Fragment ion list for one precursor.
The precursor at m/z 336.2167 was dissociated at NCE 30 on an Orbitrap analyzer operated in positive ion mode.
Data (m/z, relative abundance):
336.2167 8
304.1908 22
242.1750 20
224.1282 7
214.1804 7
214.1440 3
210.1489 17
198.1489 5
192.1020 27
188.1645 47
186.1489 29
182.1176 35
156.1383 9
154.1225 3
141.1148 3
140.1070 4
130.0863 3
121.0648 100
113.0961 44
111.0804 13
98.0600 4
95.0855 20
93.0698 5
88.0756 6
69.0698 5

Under [M+H]+, neutral M equals 336.2167 - 1.0073 = 335.2094 Da.
The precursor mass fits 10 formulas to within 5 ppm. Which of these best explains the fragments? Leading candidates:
C19H29NO4 -0.7 ppm, 100%
C13H30N5O3P +2.4 ppm, 64%
C12H29N7O2S -2.7 ppm, 64%
Formula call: C19H29NO4 | -0.7 ppm | RDBE 6
MS2 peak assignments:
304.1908 C18H26NO3+, loss of methanol (CH4O)
192.1020 C11H14NO2+, loss of C8H16O2
188.1645 C10H22NO2+, loss of C9H8O2
186.1489 C10H20NO2+, loss of C9H10O2
182.1176 C10H16NO2+, loss of C9H14O2
121.0648 C8H9O+, loss of C11H21NO3
113.0961 C7H13O+, loss of C12H17NO3
Candidate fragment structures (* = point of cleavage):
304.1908 *CCN(CC1(C)CCOCC1)C(=O)C(C)Oc1ccccc1
188.1645 *N(CCOC)CC1(C)CCOCC1
186.1489 *N(CCOC)CC1(C)CCOCC1
121.0648 *C(C)Oc1ccccc1
Which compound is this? N-(2-methoxyethyl)-N-[(4-methyloxan-4-yl)methyl]-2-phenoxypropanamide, C19H29NO4, SMILES COCCN(CC1(C)CCOCC1)C(=O)C(C)Oc1ccccc1.
This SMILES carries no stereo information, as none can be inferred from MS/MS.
